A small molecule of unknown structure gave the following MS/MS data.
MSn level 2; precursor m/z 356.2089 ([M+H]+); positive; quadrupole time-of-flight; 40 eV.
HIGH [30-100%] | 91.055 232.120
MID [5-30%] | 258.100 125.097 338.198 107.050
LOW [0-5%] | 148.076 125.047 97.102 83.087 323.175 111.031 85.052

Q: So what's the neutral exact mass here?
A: 355.2008
Q: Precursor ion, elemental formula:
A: C19H26N5O2+
Q: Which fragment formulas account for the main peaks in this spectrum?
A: 258.100 C12H12N5O2+, 232.120 C11H14N5O+, 91.055 C7H7+
Q: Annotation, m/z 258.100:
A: C12H12N5O2+
Q: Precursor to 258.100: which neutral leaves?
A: C7H14
Q: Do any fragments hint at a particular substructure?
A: 91.055 = benzyl/tropylium
Q: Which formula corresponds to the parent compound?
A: C19H25N5O2
Q: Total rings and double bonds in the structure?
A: 10
Q: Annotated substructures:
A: amide, benzene ring
Q: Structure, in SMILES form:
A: CC1(C)C(C(=O)Nc2ncn(CC(=O)NCc3ccccc3)n2)C1(C)C
Q: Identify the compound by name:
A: N-{1-[(benzylcarbamoyl)methyl]-1H-1,2,4-triazol-3-yl}-2,2,3,3-tetramethylcyclopropane-1-carboxamide
